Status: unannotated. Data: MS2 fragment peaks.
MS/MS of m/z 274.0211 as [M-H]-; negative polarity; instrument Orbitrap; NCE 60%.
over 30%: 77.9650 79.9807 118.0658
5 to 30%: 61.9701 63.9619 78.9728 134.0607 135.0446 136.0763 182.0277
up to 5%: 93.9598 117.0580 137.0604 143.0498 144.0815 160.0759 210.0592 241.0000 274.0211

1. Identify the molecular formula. C10H13NO4S2
2. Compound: meticrane
3. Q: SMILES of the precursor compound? Cc1cc2c(cc1S(N)(=O)=O)S(=O)(=O)CCC2
